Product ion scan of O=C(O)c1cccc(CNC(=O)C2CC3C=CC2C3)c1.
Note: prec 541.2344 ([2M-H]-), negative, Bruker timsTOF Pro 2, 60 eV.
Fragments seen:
strong (>30%): 160.076 [C10H10NO-] 204.066 [C11H10NO3-]
medium (5-30%): 136.076 [C8H10NO-] 270.110
Ion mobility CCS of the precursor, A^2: 232.9
